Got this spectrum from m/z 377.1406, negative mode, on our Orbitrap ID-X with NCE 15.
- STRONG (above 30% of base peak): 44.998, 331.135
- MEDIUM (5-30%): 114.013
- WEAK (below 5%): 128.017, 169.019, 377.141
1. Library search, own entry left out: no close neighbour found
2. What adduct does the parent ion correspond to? [M+HCOO]-
3. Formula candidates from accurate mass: C10H23F2N4O4P (-0.3 ppm), C15H20N6OS (+1.4 ppm), C12H27ClFN2O3P (-2.4 ppm), C14H24F4O2S (-2.8 ppm), C14H21F5O3 (+3.9 ppm); 26 CHNOPSFCl formulas within 5 ppm
4. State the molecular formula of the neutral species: C15H20N6OS
5. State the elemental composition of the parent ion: C16H21N6O3S-
6. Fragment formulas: 331.135 C15H19N6OS-, 169.019 C5H5N4OS-, 114.013 C3H4N3S-
7. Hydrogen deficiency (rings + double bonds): 9
8. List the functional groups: amide, aniline nitrogen, thioether, benzene ring, piperazine
9. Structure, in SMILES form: Cc1nnc(SCC(=O)N2CCN(c3ccccc3)CC2)n1N
